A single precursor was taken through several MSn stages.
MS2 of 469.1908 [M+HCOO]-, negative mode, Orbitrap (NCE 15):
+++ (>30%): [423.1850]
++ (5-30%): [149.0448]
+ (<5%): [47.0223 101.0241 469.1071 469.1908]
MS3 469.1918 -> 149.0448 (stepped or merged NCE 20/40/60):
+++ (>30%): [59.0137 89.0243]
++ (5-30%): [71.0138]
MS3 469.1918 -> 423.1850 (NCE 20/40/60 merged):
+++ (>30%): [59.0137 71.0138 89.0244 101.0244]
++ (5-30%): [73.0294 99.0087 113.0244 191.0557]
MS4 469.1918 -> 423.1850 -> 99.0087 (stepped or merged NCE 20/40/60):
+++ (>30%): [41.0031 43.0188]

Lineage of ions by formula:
C19H33O13- -(C14H24O8)-> C5H9O5-
C19H33O13- -(CH2O2)-> C18H31O11- -(C14H28O8)-> C4H3O3-
Deduce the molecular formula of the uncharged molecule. C18H32O11
Compound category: Lipids and lipid-like molecules > Fatty Acyls > Fatty acyl glycosides
Translate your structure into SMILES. C1(OCC=C(C)C(C)(C)O)OC(COC2OCC(O)(CO)C2O)C(O)C(O)C1O
